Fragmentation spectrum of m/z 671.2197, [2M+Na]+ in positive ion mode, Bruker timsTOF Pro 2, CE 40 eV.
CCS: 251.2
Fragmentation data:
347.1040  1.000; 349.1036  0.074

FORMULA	C15H20N2O4S
RDBE	7
